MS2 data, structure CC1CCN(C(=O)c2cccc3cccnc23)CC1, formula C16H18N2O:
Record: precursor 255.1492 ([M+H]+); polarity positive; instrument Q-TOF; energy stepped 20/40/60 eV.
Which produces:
156.045	100	C10H6NO+
128.050	68	C9H6N+
255.150	35	C16H19N2O+
101.039	16
77.039	6	C6H5+
102.034	3
75.023	3
Collision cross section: 157.7
